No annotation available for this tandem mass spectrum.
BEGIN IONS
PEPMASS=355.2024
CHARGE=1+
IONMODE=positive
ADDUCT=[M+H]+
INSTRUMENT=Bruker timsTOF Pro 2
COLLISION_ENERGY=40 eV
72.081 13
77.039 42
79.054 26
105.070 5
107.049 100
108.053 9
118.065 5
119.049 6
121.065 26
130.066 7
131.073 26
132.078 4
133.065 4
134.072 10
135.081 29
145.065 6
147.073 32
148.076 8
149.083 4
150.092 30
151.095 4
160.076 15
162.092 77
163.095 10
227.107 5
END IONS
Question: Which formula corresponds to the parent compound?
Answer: C21H26N2O3
Question: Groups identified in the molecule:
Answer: amide, methoxy, tertiary amine, benzene ring, pyrrolidine
Question: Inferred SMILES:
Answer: COc1ccc(C(CNC(=O)COc2ccccc2)N2CCCC2)cc1
